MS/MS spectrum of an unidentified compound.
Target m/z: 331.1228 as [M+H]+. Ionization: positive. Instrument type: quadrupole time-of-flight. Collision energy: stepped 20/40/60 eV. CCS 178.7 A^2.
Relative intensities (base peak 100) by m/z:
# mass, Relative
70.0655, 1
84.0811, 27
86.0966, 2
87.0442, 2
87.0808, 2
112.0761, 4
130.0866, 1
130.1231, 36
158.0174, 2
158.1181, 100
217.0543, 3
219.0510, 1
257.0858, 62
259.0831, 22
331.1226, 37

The [M+H]+ assignment implies a neutral mass of 331.1228 - 1.0073 = 330.1155 Da.
Accurate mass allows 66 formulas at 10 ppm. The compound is C15H20ClFN2O3 (+2.7 ppm, 6 rings plus double bonds).
The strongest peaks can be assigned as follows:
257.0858 C12H15ClFN2O+, loss of C3H6O2 (methyl acetate or propionic acid)
158.1181 C8H16NO2+, loss of C7H5ClFNO
130.1231 C7H16NO+, loss of C8H5ClFNO2
112.0761 C6H10NO+, loss of C9H11ClFNO2
84.0811 C5H10N+, loss of C10H11ClFNO3
Output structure CCOC(=O)C(C)(C)N(C)CC(=O)Nc1ccc(F)cc1Cl, formula C15H20ClFN2O3.
